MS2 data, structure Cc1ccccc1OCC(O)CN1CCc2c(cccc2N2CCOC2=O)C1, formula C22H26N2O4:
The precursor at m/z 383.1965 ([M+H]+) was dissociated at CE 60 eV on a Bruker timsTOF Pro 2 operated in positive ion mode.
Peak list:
Big peaks, > 30 %: 91.0544 [C7H7+], 115.0548 [C9H7+], 116.0623 [C9H8+], 117.0645, 130.0657 [C9H8N+], 143.0740 [C10H9N+], 156.0820 [C11H10N+], 158.0971 [C11H12N+], 202.0875 [C12H12NO2+], 217.0979 [C12H13N2O2+], 231.1139 [C13H15N2O2+]
Mid-size peaks, 5–30 %: 119.0861 [C9H11+], 129.0701 [C10H9+], 146.0969 [C10H12N+], 157.0877, 170.0969 [C12H12N+]
Collision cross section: 192.2
